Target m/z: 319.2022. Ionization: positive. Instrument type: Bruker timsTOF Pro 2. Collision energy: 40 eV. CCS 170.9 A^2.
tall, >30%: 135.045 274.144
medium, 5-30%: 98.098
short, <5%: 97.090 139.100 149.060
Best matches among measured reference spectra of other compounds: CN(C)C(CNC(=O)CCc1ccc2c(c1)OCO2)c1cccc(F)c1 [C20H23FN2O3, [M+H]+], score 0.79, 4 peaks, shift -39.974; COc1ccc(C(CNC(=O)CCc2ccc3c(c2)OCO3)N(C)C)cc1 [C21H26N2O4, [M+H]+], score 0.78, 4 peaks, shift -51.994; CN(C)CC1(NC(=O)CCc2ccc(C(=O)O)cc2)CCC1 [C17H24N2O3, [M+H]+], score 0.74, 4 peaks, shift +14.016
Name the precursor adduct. [M+H]+
Molecular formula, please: C18H26N2O3
What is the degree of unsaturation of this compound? 7
Which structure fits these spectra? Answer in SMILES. CN(C)CC1CCCCN1C(=O)CCc1cccc2c1OCO2
Putative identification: 3-(1,3-dioxaindan-4-yl)-1-{2-[(dimethylamino)methyl]piperidin-1-yl}propan-1-one
